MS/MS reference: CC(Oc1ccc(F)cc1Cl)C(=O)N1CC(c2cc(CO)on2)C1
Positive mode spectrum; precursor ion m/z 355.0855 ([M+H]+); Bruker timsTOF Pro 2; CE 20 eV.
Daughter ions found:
over 30% at m/z 210.1004 [C10H14N2O3+], 355.0853 [C16H17ClFN2O4+].
5 to 30% at m/z 155.0813 [C7H11N2O2+], 209.0923 [C10H13N2O3+], 181.0969 [C9H13N2O2+], 126.0549 [C6H8NO2+], 173.0166 [C8H7ClFO+].
up to 5% at m/z 151.0867 [C8H11N2O+].
